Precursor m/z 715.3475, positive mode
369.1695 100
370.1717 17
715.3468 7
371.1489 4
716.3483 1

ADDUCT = [2M+Na]+
FORMULA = C21H22N4O
INSTRUMENT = Bruker timsTOF Pro 2
COLLISION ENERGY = 20 eV
CCS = 268.3
